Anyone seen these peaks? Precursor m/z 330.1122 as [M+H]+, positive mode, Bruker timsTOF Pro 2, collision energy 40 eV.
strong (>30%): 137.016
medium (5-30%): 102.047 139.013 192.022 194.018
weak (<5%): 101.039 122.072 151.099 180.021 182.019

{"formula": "C16H16ClN5O", "smiles": "Clc1ccc(-c2cnc(CNC3CCc4ncnn4C3)o2)cc1", "name": "N-{[5-(4-chlorophenyl)-1,3-oxazol-2-yl]methyl}-5H,6H,7H,8H-[1,2,4]triazolo[1,5-a]pyridin-6-amine"}
